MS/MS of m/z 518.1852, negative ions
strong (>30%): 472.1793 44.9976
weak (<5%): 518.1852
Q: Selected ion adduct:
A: [M+HCOO]-
Q: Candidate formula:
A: C26H24FN5O3
Q: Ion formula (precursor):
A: C27H25FN5O5-
Q: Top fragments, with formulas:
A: 472.1793 C26H23FN5O3-; 44.9976 CHO2-
Q: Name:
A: N-[(2H-1,3-BENZODIOXOL-5-YL)METHYL]-1-[2-(4-FLUOROPHENYL)PYRAZOLO[1,5-A]PYRAZIN-4-YL]PIPERIDINE-3-CARBOXAMIDE
Q: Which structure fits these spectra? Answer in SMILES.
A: O=C(NCc1ccc2c(c1)OCO2)C1CCCN(c2nccn3nc(-c4ccc(F)cc4)cc23)C1
Q: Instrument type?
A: Orbitrap ID-X
Q: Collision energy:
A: 15% (normalized)
